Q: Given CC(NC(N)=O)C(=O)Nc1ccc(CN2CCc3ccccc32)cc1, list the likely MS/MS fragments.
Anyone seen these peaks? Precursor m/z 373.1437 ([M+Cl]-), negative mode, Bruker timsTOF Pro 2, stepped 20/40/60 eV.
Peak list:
118.0652 / 4
176.0962 / 14
177.1045 / 18
294.1615 / 100
CCS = 200.3
